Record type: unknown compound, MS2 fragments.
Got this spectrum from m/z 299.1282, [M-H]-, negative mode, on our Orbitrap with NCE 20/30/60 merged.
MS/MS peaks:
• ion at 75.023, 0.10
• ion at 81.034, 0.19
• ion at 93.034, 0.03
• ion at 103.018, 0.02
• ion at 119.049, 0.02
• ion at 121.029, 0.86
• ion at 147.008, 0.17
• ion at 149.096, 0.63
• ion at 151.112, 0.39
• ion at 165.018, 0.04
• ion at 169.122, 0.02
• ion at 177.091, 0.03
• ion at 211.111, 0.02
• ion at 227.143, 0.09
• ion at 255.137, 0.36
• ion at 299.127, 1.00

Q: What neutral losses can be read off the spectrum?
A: CO2 (carbon dioxide) to 255.137
Q: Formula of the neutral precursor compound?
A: C18H20O4
Q: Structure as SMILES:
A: O=C(O)c1ccccc1C(=O)OC1CC2CC1C1CCCC21
